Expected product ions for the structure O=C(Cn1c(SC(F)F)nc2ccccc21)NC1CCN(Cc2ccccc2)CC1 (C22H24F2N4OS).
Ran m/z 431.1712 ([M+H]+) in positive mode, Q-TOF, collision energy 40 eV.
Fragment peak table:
strong (>30%): 174.128 [C12H16N+] 91.055 [C7H7+]
medium (5-30%): 381.175 [C21H25N4OS+] 347.187 [C21H23N4O+] 191.028 [C9H7N2OS+] 163.033 [C8H7N2S+]
weak (<5%): 281.075 264.114 253.080 191.155 174.067 [C9H8N3O+] 172.113
CCS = 197.0
